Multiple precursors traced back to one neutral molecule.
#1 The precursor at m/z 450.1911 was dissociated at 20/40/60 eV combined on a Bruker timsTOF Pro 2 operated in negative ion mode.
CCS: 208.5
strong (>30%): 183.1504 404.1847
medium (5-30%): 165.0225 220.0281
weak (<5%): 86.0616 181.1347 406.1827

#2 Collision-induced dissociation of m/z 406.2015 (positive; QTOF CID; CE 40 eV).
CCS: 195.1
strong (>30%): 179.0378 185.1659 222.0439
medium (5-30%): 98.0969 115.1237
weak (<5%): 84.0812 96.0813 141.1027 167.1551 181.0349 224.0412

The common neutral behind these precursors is 405.1929 from 450.1911 as [M+HCOO]-; 405.1942 from 406.2015 as [M+H]+.
Elemental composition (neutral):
C20H28ClN5O2
Main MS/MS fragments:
from the [M+HCOO]- precursor, 404.1847 C20H27ClN5O2-; 220.0281 C10H7ClN3O-; 183.1504 C10H19N2O-; 165.0225 C8H6ClN2-
What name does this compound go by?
3-(butanamidomethyl)-N-[(7-chloro-1-methyl-1H-1,3-benzodiazol-2-yl)methyl]piperidine-1-carboxamide
Deduced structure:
CCCC(=O)NCC1CCCN(C(=O)NCc2nc3cccc(Cl)c3n2C)C1
